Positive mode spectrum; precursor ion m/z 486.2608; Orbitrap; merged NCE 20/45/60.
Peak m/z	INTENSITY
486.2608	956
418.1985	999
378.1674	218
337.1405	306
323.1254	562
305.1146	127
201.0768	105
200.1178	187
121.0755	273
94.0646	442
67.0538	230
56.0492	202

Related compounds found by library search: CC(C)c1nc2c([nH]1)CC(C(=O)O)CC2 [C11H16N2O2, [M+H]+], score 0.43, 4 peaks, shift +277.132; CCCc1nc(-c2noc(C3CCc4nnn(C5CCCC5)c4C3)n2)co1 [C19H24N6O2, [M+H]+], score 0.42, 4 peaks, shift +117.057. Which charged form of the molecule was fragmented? [M+H]+. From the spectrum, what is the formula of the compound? C27H31N7O2. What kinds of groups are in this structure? ketone, tertiary amine, pyridine, piperazine, pyrimidine, alkyne. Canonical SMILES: C#CCN1CCN(c2ccc(Nc3ncc4c(C)c(C(C)=O)c(=O)n(C5CCCC5)c4n3)nc2)CC1. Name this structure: Palbociclib-propargyl.
